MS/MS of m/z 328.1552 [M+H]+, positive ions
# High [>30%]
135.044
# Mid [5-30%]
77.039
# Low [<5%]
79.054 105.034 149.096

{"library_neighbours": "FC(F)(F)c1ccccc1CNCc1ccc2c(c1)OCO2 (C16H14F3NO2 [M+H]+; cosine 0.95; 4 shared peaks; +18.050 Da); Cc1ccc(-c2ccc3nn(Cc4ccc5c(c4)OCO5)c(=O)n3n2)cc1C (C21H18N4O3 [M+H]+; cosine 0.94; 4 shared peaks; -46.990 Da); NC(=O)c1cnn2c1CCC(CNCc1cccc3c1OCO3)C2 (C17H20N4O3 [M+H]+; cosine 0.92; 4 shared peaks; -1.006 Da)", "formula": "C19H21NO4", "diagnostic_ions": "135.044 = methylenedioxybenzyl or methoxybenzoyl, 77.039 = phenyl", "smiles": "c1(C)ccc(OC(C)C(=O)NCc2ccc3c(c2)OCO3)cc1C", "instrument": "Bruker timsTOF Pro 2", "collision_energy": "40 eV", "ccs": "184.4"}
